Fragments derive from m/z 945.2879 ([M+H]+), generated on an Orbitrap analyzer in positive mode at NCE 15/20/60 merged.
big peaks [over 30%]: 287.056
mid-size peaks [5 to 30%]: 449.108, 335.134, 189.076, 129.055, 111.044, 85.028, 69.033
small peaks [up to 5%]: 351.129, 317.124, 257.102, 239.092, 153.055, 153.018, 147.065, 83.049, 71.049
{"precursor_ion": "C41H53O25+", "formula": "C41H52O25", "smiles": "C1(OC2C(Oc3c(-c4ccc(O)cc4)oc4cc(OC5OC(CO)C(O)C(O)C5O)cc(O)c4c3=O)OC(COC3OC(C)C(O)C(O)C3O)C(O)C2O)OC(C)C(OC(C)=O)C(O)C1O"}
